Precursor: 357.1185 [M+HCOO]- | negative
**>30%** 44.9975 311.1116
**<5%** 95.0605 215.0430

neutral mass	312.1198
candidate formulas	C14H15F3N4O (+1.6 ppm), C12H20N6S2 (+3.9 ppm), C13H20ClF3N2O (-4.3 ppm), C16H24O2S2 (-4.7 ppm); 20 CHNOPSFCl formulas within 5 ppm
formula	C14H15F3N4O
neutral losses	CH2O2 (formic acid from the adduct) to 311.1116
groups	amide; pyridine; pyrazole; trifluoromethyl
smiles	C(=O)(NC(C)c1ccc(C(F)(F)F)nc1)c1cnn(C)c1C
instrument	Orbitrap ID-X
collision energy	20% (normalized)
